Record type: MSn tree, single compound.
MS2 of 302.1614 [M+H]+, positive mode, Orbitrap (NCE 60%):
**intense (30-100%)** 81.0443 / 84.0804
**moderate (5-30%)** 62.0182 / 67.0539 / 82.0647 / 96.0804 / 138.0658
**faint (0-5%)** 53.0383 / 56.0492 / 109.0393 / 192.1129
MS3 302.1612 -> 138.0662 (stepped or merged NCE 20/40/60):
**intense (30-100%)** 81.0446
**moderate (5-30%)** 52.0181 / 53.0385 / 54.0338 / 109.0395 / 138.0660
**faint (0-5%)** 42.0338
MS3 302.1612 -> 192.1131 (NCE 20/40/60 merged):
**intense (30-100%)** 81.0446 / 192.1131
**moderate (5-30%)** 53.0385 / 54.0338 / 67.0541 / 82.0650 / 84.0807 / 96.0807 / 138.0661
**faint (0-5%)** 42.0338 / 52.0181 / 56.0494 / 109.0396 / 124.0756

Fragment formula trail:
C15H20N5O2+ -(C9H12N2O)-> C6H8N3O+
C15H20N5O2+ -(C5H6N2O)-> C10H14N3O+
Suggest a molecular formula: C15H19N5O2
Annotated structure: Cc1ccc(OC2CCCN(C(=O)Cn3cccn3)C2)nn1
